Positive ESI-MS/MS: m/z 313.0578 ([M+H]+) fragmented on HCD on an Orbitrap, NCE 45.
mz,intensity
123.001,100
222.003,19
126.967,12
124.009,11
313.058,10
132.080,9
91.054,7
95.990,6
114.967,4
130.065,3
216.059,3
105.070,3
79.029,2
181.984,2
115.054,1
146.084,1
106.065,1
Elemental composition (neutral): C15H12N4S2
Structure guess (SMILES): c1ccc(CCc2nnc3sc(-c4cccs4)nn23)cc1
